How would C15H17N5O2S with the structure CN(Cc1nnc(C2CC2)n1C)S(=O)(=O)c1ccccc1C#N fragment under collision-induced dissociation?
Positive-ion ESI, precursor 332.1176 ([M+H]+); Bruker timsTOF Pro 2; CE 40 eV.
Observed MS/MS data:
strong (>30%): 136.0874
medium (5-30%): 82.0652 102.0339 122.0715 124.0872 135.0796 151.0982 165.1138 165.9963 209.0382
weak (<5%): 68.0494 81.0452 95.0607 96.0683 108.0559 130.0406 134.0714
Ion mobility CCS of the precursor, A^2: 169.6
